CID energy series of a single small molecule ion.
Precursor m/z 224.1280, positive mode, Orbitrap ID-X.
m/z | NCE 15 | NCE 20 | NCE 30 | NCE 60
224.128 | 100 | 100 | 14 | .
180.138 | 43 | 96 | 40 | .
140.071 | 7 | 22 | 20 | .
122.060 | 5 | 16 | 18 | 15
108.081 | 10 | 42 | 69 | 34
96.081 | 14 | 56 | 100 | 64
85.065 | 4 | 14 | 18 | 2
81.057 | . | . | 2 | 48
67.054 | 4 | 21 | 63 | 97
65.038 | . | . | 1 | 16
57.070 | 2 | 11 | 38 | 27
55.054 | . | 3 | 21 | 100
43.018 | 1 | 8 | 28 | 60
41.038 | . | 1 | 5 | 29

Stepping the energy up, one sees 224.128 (C12H18NO3+) lose its lead to 55.054 (C4H7+).
1. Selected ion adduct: [M+H]+
2. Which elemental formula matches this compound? C12H17NO3
3. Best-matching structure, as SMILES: OC(=O)c1cc(C)n(C2CCOCC2)c1C
